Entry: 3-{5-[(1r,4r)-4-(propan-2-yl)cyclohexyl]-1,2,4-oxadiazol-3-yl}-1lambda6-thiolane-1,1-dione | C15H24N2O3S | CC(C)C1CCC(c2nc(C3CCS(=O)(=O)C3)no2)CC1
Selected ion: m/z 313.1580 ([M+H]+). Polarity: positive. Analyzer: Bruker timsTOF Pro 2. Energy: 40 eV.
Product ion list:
313.159|999 "C15H25N2O3S+",83.086|495 "C6H11+",221.166|229 "C13H21N2O+",69.071|180 "C5H9+",125.133|103 "C9H17+",119.017|79 "C4H7O2S+",247.181|55 "C15H23N2O+",95.061|50 "C5H7N2+",161.038|45,143.028|42 "C5H7N2OS+",189.034|33,97.076|27 "C5H9N2+"
CCS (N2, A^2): 178.1
